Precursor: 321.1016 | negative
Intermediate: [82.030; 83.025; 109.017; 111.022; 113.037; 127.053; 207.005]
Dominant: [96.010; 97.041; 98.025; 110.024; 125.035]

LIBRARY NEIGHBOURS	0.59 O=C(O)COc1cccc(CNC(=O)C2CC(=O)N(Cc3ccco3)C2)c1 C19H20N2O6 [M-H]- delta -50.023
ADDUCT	[M-H]-
NEUTRAL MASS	322.1084
CANDIDATE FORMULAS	C16H19ClN2O3 (+1.4 ppm), C14H21ClF2N2S (+2.1 ppm), C11H21F3O5S (+8.4 ppm); 60 CHNOPSFCl formulas within 10 ppm
FORMULA	C16H19ClN2O3
PRECURSOR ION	C16H18ClN2O3-
FRAGMENTS	125.035 C5H5N2O2-; 110.024 C5H4NO2-; 98.025 C4H4NO2-; 97.041 C4H5N2O-; 96.010 C4H2NO2-
GROUPS	amide, carbamate, benzene ring, aryl chloride
SMILES	N1CC2(CN(C(=O)C(c3cccc(Cl)c3)C(C)C)C2)OC1=O
INSTRUMENT	Bruker timsTOF Pro 2
COLLISION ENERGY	60 eV
CCS	176.3
